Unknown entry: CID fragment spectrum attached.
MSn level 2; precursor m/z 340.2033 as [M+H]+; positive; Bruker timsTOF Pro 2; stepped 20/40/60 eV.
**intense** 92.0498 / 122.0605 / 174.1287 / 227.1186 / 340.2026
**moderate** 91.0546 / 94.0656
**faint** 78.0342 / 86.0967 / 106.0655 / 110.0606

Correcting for [M+H]+, the parent compound comes out at 340.2033 - 1.0073 = 339.1960 Da.
Note: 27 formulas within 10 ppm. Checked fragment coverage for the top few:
C17H26FN3O3 +0.6 ppm, 70%
C20H25N3O2 +4.0 ppm, 100%
C15H26ClN7 +6.5 ppm, 99%
C13H22FN9O +8.5 ppm, 100%
Equal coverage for C20H25N3O2 and C13H22FN9O in the MS/MS; the formula we report is C20H25N3O2 (+4.0 ppm, RDBE 10).
Fragment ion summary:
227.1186 C14H15N2O+, loss of C6H11NO
174.1287 C12H16N+, loss of C8H10N2O2
122.0605 C7H8NO+, loss of C13H18N2O
94.0656 C6H8N+, loss of C14H18N2O2
92.0498 C6H6N+, loss of C14H20N2O2
91.0546 C7H7+, loss of C13H19N3O2; benzyl/tropylium
Fragment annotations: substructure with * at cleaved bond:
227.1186 *C(NCc1cccnc1OC)c1ccccc1
122.0605 *Cc1cccnc1OC
94.0656 *Cc1cccnc1*
92.0498 *Cc1cccnc1*
The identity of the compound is COc1ncccc1CNC(C(=O)N1CCCCC1)c1ccccc1, formula C20H25N3O2.
